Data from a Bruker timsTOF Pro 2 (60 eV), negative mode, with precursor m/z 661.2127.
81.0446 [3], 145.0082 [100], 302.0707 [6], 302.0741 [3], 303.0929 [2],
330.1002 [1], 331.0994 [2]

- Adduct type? [2M-H]-
- Molecular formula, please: C15H17N5O2S
- Substructures: aniline nitrogen, sulfonamide, benzene ring, imidazole, pyrazole
- What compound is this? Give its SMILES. Cn1cc(S(=O)(=O)Nc2ccc3[nH]c(C4CCC4)nc3c2)cn1
